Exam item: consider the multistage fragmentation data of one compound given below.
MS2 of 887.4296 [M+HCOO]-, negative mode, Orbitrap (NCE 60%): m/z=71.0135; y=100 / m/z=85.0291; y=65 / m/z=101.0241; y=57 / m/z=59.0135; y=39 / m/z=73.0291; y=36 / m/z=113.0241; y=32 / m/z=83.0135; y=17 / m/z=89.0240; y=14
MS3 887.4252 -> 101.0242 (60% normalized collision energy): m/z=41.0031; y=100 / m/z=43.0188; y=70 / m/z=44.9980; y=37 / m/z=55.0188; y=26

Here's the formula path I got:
C43H67O19- -(C39H62O16)-> C4H5O3-
Q: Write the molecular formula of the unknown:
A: C42H66O17
Q: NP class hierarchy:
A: Terpenoids / Steroids / Cardenolides
Q: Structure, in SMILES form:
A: COC1CC(OC2CCC3(C)C(CCC4C3CCC3(C)C(C5=CC(=O)OC5)CCC43O)C2)OC(C)C1OC1OC(COC2OC(CO)C(O)C(O)C2O)C(O)C(O)C1O
Q: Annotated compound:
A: Echujin
